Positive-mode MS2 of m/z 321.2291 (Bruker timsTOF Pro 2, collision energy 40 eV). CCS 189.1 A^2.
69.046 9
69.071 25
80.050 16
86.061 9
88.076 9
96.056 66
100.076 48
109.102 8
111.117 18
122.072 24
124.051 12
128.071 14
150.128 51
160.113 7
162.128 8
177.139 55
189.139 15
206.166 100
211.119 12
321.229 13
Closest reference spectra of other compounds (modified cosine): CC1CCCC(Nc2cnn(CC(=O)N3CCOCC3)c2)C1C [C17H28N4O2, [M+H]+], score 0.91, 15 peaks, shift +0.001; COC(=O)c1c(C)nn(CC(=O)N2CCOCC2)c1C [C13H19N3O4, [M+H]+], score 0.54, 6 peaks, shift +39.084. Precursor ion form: [M+H]+. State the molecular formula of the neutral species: C17H28N4O2. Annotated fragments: 206.166 C12H20N3+, 177.139 C11H17N2+, 96.056 C4H6N3+. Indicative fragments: 100.076 = methylene-morpholinium. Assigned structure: CC1CCC(Nc2cnn(CC(=O)N3CCOCC3)c2)C(C)C1.
